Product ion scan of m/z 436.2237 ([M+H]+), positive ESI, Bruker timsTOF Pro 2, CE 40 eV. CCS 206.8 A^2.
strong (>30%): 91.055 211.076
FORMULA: C25H29N3O4
SMILES: O=C(N)C1CCCN1C(=O)C1CCN(C(=O)c2ccc(OCc3ccccc3)cc2)CC1
